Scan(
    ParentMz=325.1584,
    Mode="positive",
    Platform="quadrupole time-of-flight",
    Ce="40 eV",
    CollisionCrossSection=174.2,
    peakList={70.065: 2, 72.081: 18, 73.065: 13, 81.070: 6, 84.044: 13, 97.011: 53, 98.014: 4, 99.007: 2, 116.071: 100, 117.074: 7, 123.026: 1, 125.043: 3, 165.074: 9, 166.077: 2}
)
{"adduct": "[M+H]+", "formula": "C16H24N2O3S", "smiles": "C(NC(=O)C(C)(C)NC(=O)OC)C1(c2cccs2)CCCC1", "name": "methyl N-[1-methyl-1-({[1-(thiophen-2-yl)cyclopentyl]methyl}carbamoyl)ethyl]carbamate"}
